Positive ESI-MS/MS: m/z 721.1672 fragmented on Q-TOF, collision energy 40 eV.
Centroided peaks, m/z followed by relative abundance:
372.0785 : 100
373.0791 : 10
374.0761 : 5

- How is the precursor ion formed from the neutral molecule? [2M+Na]+
- What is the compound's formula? C16H16FN3O3S
